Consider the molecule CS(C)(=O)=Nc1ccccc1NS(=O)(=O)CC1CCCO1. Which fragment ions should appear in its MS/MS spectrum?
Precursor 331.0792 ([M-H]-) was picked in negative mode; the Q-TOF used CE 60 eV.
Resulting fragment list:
over 30%: [63.963, 64.970, 152.005]
5 to 30%: [91.029, 106.051, 106.053, 107.064, 117.003, 149.027, 149.031, 169.010]
CCS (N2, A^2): 172.3
